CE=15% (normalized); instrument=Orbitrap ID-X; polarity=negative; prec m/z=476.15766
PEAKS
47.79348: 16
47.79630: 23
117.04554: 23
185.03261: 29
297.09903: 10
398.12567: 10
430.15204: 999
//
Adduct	[M+HCOO]-
Neutral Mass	431.1594
Formula	C23H21N5O4
Rdbe	16
Smiles	COc1ccccc1C=NNC(=O)c1cccc(C(=O)NN=Cc2ccccc2OC)n1
